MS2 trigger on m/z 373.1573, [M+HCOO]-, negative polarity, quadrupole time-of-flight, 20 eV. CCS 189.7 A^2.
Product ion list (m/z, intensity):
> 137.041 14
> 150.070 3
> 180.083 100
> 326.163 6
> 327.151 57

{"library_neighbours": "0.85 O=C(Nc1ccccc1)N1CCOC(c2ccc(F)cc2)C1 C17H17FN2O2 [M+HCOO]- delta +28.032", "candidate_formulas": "C11H23ClF2N6O (+0.3 ppm), C19H21FN2O2 (+1.2 ppm), C18H26ClFO2 (-4.4 ppm); 41 CHNOPSFCl formulas within 10 ppm", "formula": "C19H21FN2O2", "fragments": "327.151 C19H20FN2O2-; 180.083 C10H11FNO-; 150.070 C9H9FN-; 137.041 C8H6FO-", "rdbe": "10", "smiles": "CC(NC(=O)N1CCOC(c2ccc(F)cc2)C1)c1ccccc1"}
